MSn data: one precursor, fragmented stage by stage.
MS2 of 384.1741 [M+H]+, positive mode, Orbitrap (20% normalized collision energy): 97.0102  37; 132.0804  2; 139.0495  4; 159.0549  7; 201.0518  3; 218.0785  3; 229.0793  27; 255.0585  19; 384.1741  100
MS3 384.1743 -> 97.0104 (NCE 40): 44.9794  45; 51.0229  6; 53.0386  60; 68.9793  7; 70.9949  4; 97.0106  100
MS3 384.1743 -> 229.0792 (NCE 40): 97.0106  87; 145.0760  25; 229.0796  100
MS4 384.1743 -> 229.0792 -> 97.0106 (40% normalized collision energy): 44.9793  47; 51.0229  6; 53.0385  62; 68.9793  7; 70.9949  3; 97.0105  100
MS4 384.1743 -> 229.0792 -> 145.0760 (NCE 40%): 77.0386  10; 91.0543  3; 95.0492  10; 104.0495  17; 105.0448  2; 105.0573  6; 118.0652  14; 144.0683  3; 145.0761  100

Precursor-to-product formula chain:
C21H26N3O2S+ -(C16H21N3O2)-> C5H5S+
C21H26N3O2S+ -(C8H13NO2)-> C13H13N2S+ -(C8H8N2)-> C5H5S+
C21H26N3O2S+ -(C8H13NO2)-> C13H13N2S+ -(C4H4S)-> C9H9N2+
Give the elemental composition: C21H25N3O2S. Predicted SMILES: Cc1nc2cc(C(=O)NC(C)C3CCCCO3)ccc2n1Cc1ccsc1.
